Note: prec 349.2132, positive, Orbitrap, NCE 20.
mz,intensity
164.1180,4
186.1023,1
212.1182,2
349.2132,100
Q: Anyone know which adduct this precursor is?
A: [M+H]+
Q: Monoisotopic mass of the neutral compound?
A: 348.2062
Q: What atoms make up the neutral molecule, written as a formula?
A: C20H24N6
Q: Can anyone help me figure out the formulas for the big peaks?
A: 164.1180 C9H14N3+
Q: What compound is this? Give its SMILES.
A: C1CN(c2nc3ccccc3nc2C)CCN1c1nc(C)nc(C)c1C
